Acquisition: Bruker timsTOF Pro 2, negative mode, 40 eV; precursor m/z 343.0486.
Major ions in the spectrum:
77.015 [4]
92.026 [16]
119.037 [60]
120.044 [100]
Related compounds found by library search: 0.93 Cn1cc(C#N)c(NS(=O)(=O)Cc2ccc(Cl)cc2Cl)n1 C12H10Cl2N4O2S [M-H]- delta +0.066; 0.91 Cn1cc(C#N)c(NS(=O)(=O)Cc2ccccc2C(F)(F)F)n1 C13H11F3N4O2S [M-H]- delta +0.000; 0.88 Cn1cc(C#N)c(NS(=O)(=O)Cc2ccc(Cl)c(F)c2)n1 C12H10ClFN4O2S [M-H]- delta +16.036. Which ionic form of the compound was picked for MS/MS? [M-H]-. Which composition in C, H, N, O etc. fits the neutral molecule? C13H11F3N4O2S. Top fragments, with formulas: 119.037 C5H3N4-, 92.026 C4H2N3-, 77.015 C4HN2-. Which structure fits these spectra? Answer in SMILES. Cn1ncc(C#N)c1NS(=O)(=O)Cc1ccccc1C(F)(F)F.
